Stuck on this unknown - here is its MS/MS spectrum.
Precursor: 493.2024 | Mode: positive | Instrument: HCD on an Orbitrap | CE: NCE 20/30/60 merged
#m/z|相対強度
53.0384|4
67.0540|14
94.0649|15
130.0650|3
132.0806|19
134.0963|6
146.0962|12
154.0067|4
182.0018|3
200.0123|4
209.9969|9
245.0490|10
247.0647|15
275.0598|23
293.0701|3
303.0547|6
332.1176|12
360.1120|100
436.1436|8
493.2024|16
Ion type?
[M+H]+
Molecule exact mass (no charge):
492.1944
Which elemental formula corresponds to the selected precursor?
C25H29N6O3S+
Propose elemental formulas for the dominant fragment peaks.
360.1120 C16H18N5O3S+; 275.0598 C12H11N4O2S+; 247.0647 C11H11N4OS+; 132.0806 C9H10N+; 94.0649 C6H8N+
Can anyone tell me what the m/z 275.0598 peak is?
C12H11N4O2S+
Anyone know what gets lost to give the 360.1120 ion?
C9H11N
Chemical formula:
C25H28N6O3S
Unsaturation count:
15
What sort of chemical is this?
Organoheterocyclic compounds / Tetrahydroisoquinolines
Annotated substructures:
amide, aniline nitrogen, benzene ring, piperidine, thiazole, pyrimidine
Can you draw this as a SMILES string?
O=C(NC1CC1)C1CCCN(c2nc3ncn(CC(=O)N4CCc5ccccc5C4)c(=O)c3s2)C1
